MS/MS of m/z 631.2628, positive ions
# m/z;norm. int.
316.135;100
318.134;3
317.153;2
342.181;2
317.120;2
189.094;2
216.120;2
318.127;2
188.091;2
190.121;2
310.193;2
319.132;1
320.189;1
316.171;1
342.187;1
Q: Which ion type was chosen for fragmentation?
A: [2M+H]+
Q: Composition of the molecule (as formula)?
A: C14H17N7S
Q: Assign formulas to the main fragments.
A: 316.135 C14H18N7S+
Q: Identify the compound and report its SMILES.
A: Cc1nnc2ccc(N3CCCN(c4nccs4)CC3)nn12
Q: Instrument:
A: Bruker timsTOF Pro 2
Q: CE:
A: stepped 20/40/60 eV
Q: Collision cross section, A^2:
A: 254.1
